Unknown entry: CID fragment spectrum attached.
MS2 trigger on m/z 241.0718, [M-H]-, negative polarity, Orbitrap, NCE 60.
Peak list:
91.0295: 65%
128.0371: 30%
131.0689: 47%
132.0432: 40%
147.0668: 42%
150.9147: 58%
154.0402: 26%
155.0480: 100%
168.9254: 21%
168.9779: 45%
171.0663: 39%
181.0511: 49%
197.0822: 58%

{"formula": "C12H10N4O2", "smiles": "Cn1cc(-c2cn3ccc(C(=O)O)cc3n2)cn1"}
